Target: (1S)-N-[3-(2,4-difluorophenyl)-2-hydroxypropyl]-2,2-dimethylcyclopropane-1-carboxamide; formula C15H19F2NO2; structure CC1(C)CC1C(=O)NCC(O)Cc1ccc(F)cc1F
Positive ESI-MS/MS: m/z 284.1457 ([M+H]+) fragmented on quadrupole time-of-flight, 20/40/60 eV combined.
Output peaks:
strong (>30%): 97.065 [C6H9O+] 127.036 [C7H5F2+]
medium (5-30%): 153.051 [C9H7F2+] 170.078 [C9H10F2N+] 188.088 [C9H12F2NO+] 266.136 [C15H18F2NO+] 284.146 [C15H20F2NO2+]
weak (<5%): 79.055 133.045 [C9H6F+] 267.120 [C15H17F2O2+]
